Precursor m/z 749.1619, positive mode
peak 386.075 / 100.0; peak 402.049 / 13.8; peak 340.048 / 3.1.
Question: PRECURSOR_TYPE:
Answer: [2M+Na]+
Question: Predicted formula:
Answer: C17H15F2N3O2S
Question: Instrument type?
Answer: Bruker timsTOF Pro 2
Question: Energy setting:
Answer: 20/40/60 eV combined
Question: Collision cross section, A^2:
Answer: 299.3
